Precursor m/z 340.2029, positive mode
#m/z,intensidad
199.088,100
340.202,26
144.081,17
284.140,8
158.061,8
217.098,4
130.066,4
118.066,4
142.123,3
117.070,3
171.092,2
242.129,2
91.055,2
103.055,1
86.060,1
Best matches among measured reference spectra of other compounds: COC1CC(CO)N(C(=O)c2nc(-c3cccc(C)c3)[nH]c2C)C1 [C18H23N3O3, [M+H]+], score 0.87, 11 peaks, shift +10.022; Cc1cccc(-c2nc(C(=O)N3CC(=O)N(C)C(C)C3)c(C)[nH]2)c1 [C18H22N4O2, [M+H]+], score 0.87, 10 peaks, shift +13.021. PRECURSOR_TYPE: [M+H]+. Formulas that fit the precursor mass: C18H30NO3P (-2.1 ppm), C20H25N3O2 (+2.8 ppm), C17H26F5N (-8.6 ppm); 29 CHNOPSFCl formulas within 10 ppm. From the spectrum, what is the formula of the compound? C20H25N3O2. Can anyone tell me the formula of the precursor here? C20H26N3O2+. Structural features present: amide; benzene ring; morpholine; imidazole. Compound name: 3-(cyclopropylmethyl)-4-[5-methyl-2-(3-methylphenyl)-1H-imidazole-4-carbonyl]morpholine. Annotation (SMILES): Cc1cccc(-c2nc(C(=O)N3CCOCC3CC3CC3)c(C)[nH]2)c1. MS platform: Bruker timsTOF Pro 2. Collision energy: 20/40/60 eV combined. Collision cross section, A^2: 188.2.
